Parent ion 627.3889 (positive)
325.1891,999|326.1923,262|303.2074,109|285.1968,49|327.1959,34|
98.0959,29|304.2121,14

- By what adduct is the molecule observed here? [2M+Na]+
- Anyone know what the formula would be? C18H26N2O2
- Annotation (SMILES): CC1(O)CCCN(C(=O)NCC2(c3ccccc3)CCC2)C1
- Instrument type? Bruker timsTOF Pro 2
- Which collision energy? 40 eV
- CCS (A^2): 245.4
